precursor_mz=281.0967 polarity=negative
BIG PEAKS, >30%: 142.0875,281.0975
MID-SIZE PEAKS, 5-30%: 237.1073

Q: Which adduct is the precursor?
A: [M-H]-
Q: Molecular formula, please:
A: C13H18N2O3S
Q: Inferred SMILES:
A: O=C(CCc1nccs1)NC1(C(=O)O)CCCCC1
Q: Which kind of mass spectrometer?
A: Bruker timsTOF Pro 2
Q: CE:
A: 20 eV
Q: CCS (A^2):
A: 171.0
